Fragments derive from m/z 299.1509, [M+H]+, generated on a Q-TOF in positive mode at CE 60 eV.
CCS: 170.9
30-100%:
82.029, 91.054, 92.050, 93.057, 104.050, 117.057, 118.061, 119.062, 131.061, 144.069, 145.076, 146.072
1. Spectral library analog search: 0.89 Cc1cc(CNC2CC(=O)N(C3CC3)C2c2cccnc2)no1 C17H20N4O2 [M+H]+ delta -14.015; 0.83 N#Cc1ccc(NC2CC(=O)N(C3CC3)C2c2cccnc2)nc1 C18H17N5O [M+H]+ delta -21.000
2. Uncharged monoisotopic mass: 298.1430
3. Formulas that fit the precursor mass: C9H18N10S (-0.1 ppm), C16H18N4O2 (+2.2 ppm), C12H24ClFN2O3 (-7.8 ppm); 28 CHNOPSFCl formulas within 10 ppm
4. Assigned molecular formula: C16H18N4O2
5. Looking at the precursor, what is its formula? C16H19N4O2+
6. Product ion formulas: 131.061 C8H7N2+; 117.057 C8H7N+; 82.029 C4H4NO+
7. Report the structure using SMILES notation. O=C1CC(NCc2ccon2)C(c2cccnc2)N1C1CC1
